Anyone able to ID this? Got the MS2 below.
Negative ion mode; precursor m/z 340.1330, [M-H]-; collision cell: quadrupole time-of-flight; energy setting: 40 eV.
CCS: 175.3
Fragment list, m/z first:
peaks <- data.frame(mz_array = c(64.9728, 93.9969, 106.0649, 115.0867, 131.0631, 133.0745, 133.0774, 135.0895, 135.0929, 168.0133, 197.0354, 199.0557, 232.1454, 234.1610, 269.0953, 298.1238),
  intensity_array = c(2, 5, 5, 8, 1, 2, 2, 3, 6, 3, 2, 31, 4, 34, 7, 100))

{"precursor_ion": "C15H22N3O4S-", "fragments": "298.1238 C13H20N3O3S-, 199.0557 C8H11N2O2S-, 115.0867 C5H11N2O-", "formula": "C15H23N3O4S", "smiles": "CNS(=O)(=O)c1cccc(CNC(=O)C(NC(C)=O)C(C)C)c1", "name": "2-acetamido-3-methyl-N-{[3-(methylsulfamoyl)phenyl]methyl}butanamide"}
